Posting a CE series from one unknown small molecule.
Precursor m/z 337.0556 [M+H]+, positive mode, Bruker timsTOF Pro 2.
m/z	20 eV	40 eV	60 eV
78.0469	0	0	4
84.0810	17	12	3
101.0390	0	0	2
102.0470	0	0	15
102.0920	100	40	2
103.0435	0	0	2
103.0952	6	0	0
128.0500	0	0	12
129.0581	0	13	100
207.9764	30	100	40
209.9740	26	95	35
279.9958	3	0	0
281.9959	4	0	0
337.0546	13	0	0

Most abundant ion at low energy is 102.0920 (C5H12NO+); at high energy it is 129.0581 (C9H7N+).
List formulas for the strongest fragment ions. 207.9764 C9H7BrN+; 129.0581 C9H7N+; 128.0500 C9H6N+; 102.0920 C5H12NO+; 84.0810 C5H10N+
Identify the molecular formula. C15H17BrN2O2
Compound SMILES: Brc1cccc2[nH]cc(CC(=O)N(CCO)C3CC3)c12
